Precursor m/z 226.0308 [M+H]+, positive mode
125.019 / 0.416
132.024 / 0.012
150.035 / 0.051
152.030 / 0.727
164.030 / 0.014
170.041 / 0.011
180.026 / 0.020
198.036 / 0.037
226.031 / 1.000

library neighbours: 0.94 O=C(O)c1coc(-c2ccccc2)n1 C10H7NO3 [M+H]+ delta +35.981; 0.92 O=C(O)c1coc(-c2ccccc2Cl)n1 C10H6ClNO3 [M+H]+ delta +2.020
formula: C10H5F2NO3
neutral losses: CO (carbon monoxide) to 198.036
smiles: c1(-c2nc(C(=O)O)co2)c(F)cccc1F
name: 2-(2,6-difluorophenyl)-1,3-oxazole-4-carboxylic acid
instrument: Orbitrap ID-X
collision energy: stepped or merged NCE 15/20/45/60
